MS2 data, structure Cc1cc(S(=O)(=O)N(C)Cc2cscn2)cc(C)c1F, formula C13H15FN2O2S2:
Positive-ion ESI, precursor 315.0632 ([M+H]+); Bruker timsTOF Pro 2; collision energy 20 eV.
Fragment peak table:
strong (>30%): 98.0063 [C4H4NS+] 315.0637 [C13H16FN2O2S2+]
medium (5-30%): 284.0214 [C12H11FNO2S2+]
weak (<5%): 222.0749 70.9958
Ion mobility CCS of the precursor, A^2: 171.4
